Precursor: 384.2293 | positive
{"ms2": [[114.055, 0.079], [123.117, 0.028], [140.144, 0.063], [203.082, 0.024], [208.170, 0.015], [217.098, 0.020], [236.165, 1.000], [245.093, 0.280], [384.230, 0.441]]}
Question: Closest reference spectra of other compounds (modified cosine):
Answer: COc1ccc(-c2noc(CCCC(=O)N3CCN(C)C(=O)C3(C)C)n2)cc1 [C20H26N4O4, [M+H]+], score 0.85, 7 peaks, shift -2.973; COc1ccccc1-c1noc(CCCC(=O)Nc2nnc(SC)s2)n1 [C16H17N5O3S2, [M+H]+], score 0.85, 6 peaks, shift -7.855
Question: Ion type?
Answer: [M+H]+
Question: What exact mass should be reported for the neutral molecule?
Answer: 383.2209
Question: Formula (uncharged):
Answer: C22H29N3O3
Question: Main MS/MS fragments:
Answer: 245.093 C13H13N2O3+; 140.144 C9H18N+
Question: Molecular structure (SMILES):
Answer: COc1ccc(-c2noc(CCCC(=O)N3CCCC4CCCCC43)n2)cc1
Question: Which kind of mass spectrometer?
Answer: Bruker timsTOF Pro 2
Question: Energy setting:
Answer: 20 eV
Question: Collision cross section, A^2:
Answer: 197.5
